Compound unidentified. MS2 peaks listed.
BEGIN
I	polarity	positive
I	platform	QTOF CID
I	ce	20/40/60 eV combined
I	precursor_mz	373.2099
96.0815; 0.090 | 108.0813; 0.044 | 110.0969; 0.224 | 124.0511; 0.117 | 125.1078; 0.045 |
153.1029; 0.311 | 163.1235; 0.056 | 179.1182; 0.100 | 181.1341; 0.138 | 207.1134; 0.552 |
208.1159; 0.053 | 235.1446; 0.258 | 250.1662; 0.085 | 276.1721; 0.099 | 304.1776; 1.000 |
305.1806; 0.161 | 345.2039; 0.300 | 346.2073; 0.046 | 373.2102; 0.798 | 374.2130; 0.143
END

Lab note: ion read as [M+H]+, so M = 373.2099 - 1.0073 = 372.2026 Da.
Mass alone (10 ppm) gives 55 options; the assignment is C17H24N8O2, error +1.1 ppm, RDBE 10.
With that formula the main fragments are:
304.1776 C15H22N5O2+, loss of C2H3N3
235.1446 C13H19N2O2+, loss of C4H6N6
207.1134 C11H15N2O2+, loss of C6H10N6
181.1341 C10H17N2O+, loss of C7H8N6O
153.1029 C8H13N2O+, loss of C9H12N6O
124.0511 C5H6N3O+, loss of C12H19N5O
110.0969 C7H12N+, loss of C10H13N7O2
Fragments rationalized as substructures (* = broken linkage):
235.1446 *CCC(=O)N1CC2CCCN(C(=O)CC*)C2C1
All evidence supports C17H24N8O2 with the connectivity O=C(CCn1ccnn1)N1CC2CCCN(C(=O)CCn3ccnn3)C2C1.
